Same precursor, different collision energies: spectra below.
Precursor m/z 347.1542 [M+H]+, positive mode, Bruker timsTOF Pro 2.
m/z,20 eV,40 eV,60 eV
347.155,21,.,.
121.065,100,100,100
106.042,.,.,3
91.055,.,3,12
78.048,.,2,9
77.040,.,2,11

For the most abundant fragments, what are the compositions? 121.065 C8H9O+, 91.055 C7H7+, 77.040 C6H5+. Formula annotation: C17H22N4O2S. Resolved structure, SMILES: COc1ccc(Cn2ccc(NC(=O)N3CCCSCC3)n2)cc1.
